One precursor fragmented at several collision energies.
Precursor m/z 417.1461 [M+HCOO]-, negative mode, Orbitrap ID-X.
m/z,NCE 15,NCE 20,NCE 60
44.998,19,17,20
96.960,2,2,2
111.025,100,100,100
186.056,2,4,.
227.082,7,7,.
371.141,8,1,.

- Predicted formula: C20H21FN2O4
- Annotation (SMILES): COC(=O)C1CC(Oc2ccccc2F)CN1C(=O)Nc1cccc(C)c1
